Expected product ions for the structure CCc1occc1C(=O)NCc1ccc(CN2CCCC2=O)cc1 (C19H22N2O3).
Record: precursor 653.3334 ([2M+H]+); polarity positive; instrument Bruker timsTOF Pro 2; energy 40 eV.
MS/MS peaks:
INTERMEDIATE | 242.117 [C15H16NO2+] / 176.108 [C11H14NO+] / 123.044 [C7H7O2+] / 98.060 [C5H8NO+]
DOMINANT | 327.171 [C19H23N2O3+] / 188.107 [C12H14NO+]
